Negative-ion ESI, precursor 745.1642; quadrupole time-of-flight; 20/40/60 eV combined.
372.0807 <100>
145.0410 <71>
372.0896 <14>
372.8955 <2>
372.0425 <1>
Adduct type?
[2M-H]-
What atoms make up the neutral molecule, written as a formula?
C18H13F2N3O4
Key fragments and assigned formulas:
372.0807 C18H12F2N3O4-, 145.0410 C8H5N2O-
How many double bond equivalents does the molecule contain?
13
Putative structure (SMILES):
O=C(CCn1ncc(=O)c2ccccc21)Nc1ccc2c(c1)OC(F)(F)O2
